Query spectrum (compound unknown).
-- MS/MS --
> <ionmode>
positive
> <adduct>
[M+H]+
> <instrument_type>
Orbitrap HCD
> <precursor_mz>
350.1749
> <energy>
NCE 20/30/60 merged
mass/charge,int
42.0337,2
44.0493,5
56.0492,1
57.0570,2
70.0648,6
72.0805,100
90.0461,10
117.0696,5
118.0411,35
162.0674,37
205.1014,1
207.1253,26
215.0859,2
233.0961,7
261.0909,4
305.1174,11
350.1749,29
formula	C22H23NO3
smiles	CN(C)CCOC(=O)c1ccc(COc2cccc3ccccc23)cc1
